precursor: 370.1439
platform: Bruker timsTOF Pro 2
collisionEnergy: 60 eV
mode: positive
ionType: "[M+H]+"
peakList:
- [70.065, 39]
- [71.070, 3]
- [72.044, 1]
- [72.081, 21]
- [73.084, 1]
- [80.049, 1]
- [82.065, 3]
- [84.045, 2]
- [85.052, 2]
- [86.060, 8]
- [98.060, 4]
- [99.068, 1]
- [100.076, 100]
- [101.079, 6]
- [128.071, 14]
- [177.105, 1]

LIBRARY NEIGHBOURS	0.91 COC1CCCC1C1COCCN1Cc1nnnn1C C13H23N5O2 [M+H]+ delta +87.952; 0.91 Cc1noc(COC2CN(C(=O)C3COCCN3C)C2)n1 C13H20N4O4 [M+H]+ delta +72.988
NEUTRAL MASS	369.1358
FORMULA	C16H23N3O5S
FRAGMENTS	128.071 C6H10NO2+; 100.076 C5H10NO+; 98.060 C5H8NO+; 86.060 C4H8NO+; 72.081 C4H10N+; 70.065 C4H8N+
SMILES	CN1CCOC(C(=O)Nc2cc(S(=O)(=O)N3CCCC3)ccc2O)C1
